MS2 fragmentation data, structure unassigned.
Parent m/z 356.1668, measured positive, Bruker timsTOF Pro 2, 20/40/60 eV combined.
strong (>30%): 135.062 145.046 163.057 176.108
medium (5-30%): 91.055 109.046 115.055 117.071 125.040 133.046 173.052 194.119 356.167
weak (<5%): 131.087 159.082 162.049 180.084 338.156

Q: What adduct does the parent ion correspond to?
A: [M+H]+
Q: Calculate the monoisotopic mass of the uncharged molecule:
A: 355.1584
Q: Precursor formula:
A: C21H23FNO3+
Q: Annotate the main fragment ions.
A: 163.057 C10H8FO+, 145.046 C10H6F+, 135.062 C9H8F+, 133.046 C9H6F+, 109.046 C7H6F+
Q: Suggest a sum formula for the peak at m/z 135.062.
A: C9H8F+
Q: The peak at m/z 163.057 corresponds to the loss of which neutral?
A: C11H15NO2
Q: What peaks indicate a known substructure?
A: 109.046 = fluorobenzyl
Q: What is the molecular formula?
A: C21H22FNO3
Q: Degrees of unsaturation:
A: 11
Q: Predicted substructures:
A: carboxylic acid; amide; benzene ring; aryl fluoride
Q: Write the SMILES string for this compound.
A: C1(c2cccc(F)c2)CC1C(=O)NC(CCC(=O)O)Cc1ccccc1
Q: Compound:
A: 4-{[2-(3-fluorophenyl)cyclopropyl]formamido}-5-phenylpentanoic acid
